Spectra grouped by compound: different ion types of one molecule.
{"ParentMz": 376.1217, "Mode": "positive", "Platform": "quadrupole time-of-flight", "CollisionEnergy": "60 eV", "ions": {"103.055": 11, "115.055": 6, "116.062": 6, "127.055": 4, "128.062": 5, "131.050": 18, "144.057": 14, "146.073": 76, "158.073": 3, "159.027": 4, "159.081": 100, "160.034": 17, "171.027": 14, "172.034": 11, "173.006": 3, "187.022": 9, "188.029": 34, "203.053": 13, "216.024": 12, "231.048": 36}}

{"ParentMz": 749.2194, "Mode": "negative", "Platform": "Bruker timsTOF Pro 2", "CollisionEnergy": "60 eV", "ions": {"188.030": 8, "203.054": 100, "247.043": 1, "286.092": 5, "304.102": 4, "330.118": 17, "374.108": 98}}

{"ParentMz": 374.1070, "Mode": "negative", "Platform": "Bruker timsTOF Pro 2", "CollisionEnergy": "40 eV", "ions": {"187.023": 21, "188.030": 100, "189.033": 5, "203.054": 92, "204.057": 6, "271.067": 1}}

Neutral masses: 375.1144 from 376.1217 as [M+H]+; 375.1133 from 749.2194 as [2M-H]-; 375.1143 from 374.1070 as [M-H]-.
Q: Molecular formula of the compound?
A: C19H21NO5S
Q: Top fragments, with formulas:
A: from the [2M-H]- precursor, 374.108 C19H20NO5S-, 330.118 C18H20NO3S-, 286.092 C16H16NO2S-, 203.054 C12H11OS-, 188.030 C11H8OS-
Q: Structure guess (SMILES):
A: C1C(C(=O)O)OC(C)CN1C(=O)c1cc(-c2ccc(OC)cc2)c(C)s1
Q: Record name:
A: rac-(2R,6S)-4-[4-(4-methoxyphenyl)-5-methylthiophene-2-carbonyl]-6-methylmorpholine-2-carboxylic acid
